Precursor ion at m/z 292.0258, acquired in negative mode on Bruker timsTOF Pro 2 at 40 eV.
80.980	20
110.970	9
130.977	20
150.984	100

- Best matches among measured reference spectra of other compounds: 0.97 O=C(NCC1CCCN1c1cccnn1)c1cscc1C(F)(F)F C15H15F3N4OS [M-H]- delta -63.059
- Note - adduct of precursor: [M-H]-
- So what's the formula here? C11H10F3NO3S
- Peak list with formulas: 150.984 C5H2F3S-; 130.977 C5HF2S-; 80.980 C4HS-
- Functional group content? carboxylic acid, amide, thiophene, trifluoromethyl
- Give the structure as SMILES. O=C(NCC1(C(=O)O)CC1)c1cscc1C(F)(F)F
